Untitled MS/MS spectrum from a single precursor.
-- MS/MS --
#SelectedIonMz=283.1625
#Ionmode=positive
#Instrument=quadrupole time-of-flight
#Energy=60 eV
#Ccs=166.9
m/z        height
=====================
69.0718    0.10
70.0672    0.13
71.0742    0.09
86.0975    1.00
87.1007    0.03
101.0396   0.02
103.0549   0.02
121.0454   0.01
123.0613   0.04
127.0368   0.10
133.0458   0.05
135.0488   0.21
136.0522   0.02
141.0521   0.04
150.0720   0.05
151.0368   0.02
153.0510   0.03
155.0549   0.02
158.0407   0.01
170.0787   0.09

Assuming [M+H]+, subtracting the adduct gives 283.1625 - 1.0073 = 282.1552 Da for the neutral.
Filtering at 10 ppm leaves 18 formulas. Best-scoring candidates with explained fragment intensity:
C15H20F2N2O +3.0 ppm, 91%
C18H19FN2 +7.1 ppm, 77%
C11H27N2O2PS +7.6 ppm, 80%
C8H17F3N8 +8.5 ppm, 81%
best_formula=C15H20F2N2O ppm_error=+3.0 rdbe=6
What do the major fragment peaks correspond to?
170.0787 C9H10F2N+, loss of C6H11NO
127.0368 C7H5F2+, loss of C8H16N2O
86.0975 C5H12N+, loss of C10H9F2NO
70.0672 C4H8N+, loss of C11H13F2NO
69.0718 C5H9+, loss of C10H12F2N2O
The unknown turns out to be (2S)-2-amino-1-(5,8-difluoro-1,2,3,4-tetrahydroisoquinolin-2-yl)-3,3-dimethylbutan-1-one; its formula is C15H20F2N2O and its SMILES is CC(C)(C)C(N)C(=O)N1CCc2c(F)ccc(F)c2C1.
